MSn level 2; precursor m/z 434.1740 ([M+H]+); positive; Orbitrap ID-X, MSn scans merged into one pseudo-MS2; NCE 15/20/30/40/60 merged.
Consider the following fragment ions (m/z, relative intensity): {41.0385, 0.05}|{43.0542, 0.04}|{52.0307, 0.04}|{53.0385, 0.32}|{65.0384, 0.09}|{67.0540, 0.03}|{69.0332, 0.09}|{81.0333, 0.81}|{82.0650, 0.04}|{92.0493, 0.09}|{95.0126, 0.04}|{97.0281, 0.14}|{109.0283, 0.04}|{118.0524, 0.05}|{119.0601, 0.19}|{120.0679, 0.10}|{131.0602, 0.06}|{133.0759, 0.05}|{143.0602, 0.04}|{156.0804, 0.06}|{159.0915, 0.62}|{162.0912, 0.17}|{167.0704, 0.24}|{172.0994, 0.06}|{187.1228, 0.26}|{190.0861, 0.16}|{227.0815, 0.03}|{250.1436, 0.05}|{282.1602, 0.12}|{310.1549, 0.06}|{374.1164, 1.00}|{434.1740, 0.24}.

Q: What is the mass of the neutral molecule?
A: 433.1671
Q: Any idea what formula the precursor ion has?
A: C21H28N3O5S+
Q: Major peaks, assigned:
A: 374.1164 C18H20N3O4S+; 187.1228 C12H15N2+; 159.0915 C10H11N2+; 81.0333 C5H5O+; 53.0385 C4H5+
Q: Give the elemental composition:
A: C21H27N3O5S
Q: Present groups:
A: amide; aniline nitrogen; sulfonamide; benzene ring; piperidine; furan
Q: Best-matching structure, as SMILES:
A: CC(C)OCc1ccc(C(=O)N2CCC(N3c4ccccc4N(C)S3(=O)=O)CC2)o1
